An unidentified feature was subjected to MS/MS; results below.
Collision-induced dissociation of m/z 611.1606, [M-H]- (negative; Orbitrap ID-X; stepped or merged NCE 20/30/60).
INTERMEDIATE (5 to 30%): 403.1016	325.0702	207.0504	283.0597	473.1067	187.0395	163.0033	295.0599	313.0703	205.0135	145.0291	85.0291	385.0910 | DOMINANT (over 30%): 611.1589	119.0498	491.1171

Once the [M-H]- adduct is accounted for, M = 611.1606 + 1.0073 = 612.1679 Da.
Exam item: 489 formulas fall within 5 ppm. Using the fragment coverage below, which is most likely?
C32H28N4O7S 0.0 ppm, 100%
C26H27F3N4O10 -0.1 ppm, 100%
C32H34ClO8P -0.2 ppm, 100%
C24H24N10O10 +0.3 ppm, 100%
C27H32O16 -1.9 ppm, 100%
Tied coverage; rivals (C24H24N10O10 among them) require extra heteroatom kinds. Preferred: C27H32O16, -1.9 ppm, RDBE 12.
Going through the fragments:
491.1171 C23H23O12-, loss of C4H8O4
403.1016 C20H19O9-, loss of C7H12O7
325.0702 C18H13O6-, loss of C9H18O10
207.0504 C7H11O7-, loss of C20H20O9
119.0498 C8H7O-, loss of C19H24O15
Portions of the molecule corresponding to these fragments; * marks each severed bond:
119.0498 *C=Cc1ccc(O)cc1
The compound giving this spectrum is Hydroxysafflor Yellow A, C27H32O16, SMILES C(O)(C=Cc1ccc(O)cc1)=C1C(=O)C(O)(C2OC(CO)C(O)C(O)C2O)C(=O)C(C2OC(CO)C(O)C(O)C2O)=C1O.
